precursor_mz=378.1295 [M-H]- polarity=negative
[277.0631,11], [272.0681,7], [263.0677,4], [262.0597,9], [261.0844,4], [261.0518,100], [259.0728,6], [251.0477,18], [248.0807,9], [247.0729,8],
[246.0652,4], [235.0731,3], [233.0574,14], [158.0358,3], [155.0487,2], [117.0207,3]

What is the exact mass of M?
379.1368
Formulas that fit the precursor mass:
C16H16F3N7O (-0.2 ppm), C15H26ClF4NOS (+2.1 ppm), C14H21F3N5O2P (-4.5 ppm); 51 CHNOPSFCl formulas within 5 ppm
Which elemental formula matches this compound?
C16H16F3N7O
Annotated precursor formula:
C16H15F3N7O-
Formula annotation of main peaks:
263.0677 C13H7N6O-, 251.0477 C12H4FN6-, 247.0729 C13H7N6-, 233.0574 C12H5N6-
Assign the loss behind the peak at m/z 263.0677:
C3H8F3N
What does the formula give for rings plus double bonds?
11
Inferred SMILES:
O1CCNCC1CNc1cc(Nc2cnc(C#N)cn2)ncc1C(F)(F)F
MS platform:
Orbitrap ID-X
CE:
NCE 60
